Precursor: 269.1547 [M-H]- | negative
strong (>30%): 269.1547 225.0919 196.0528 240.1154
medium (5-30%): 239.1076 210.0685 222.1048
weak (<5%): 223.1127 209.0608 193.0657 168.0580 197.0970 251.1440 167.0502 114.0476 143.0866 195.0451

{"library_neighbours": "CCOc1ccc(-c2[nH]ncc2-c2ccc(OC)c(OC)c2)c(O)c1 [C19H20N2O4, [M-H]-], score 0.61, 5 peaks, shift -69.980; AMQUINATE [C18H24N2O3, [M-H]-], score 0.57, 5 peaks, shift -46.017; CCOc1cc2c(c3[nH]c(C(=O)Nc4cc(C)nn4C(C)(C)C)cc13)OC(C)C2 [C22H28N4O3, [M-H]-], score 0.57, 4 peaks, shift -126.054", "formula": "C18H22O2", "fragments": "240.1154 C16H16O2-, 239.1076 C16H15O2-, 225.0919 C15H13O2-, 223.1127 C16H15O-, 222.1048 C16H14O-, 210.0685 C14H10O2-, 196.0528 C13H8O2-, 193.0657 C14H9O-", "smiles": "CCCc1ccc(O)c(-c2cc(CCC)ccc2O)c1", "name": "Tetrahydromagnolol", "instrument": "Orbitrap ID-X, MSn scans merged into one pseudo-MS2", "collision_energy": "NCE 20/40/60 merged"}
